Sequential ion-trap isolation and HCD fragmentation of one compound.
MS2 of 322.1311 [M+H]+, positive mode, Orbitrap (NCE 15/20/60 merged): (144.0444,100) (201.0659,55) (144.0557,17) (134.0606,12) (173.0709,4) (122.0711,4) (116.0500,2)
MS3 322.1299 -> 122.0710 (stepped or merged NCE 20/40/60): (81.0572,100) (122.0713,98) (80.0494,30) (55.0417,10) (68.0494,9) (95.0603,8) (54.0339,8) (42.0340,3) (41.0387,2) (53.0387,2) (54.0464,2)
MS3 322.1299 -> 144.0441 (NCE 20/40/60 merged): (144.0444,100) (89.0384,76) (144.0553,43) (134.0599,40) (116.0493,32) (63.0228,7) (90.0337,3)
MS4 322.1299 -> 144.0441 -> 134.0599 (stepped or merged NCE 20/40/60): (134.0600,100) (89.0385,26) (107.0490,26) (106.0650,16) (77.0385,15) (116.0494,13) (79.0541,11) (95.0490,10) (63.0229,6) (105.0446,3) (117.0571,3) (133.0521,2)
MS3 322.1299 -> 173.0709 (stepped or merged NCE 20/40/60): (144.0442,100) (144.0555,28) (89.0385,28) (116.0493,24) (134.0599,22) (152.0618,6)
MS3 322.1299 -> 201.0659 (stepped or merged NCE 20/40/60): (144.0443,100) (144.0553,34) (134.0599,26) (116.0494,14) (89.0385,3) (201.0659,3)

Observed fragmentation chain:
C17H16N5O2+ -(C11H8N2O2)-> C6H8N3+
C17H16N5O2+ -(C8H10N4O)-> C9H6NO+
C17H16N5O2+ -(C7H7N3O)-> C10H9N2O+
Formula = C17H15N5O2
Smiles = Cn1cccc1-c1noc(CNC(=O)c2ccc3[nH]ccc3c2)n1
